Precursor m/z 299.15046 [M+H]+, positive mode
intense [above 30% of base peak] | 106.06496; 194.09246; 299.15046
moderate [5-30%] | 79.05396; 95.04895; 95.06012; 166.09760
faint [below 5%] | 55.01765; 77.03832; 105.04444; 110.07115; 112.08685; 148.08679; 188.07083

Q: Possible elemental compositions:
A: C8H20ClFN8O (-0.3 ppm), C16H18N4O2 (+0.7 ppm), C12H23FO7 (+1.3 ppm), C9H18N10S (-1.6 ppm); 13 CHNOPSFCl formulas within 5 ppm
Q: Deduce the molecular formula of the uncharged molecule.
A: C16H18N4O2
Q: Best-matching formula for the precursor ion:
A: C16H19N4O2+
Q: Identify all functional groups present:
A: amide; lactam; benzene ring; pyrazole
Q: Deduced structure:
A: O=C(Nc1c(C)n[nH]c1C)C1CC(=O)N(c2ccccc2)C1
Q: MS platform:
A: Orbitrap ID-X
Q: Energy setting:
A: stepped or merged NCE 15/20/30/60
